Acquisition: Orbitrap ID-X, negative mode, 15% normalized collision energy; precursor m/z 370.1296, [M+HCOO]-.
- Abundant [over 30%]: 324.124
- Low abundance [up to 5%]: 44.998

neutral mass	325.1314
formula	C19H19NO4
precursor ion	C20H20NO6-
smiles	o1c(=O)cc(NCCc2ccc(OC)c(OC)c2)c2ccccc12
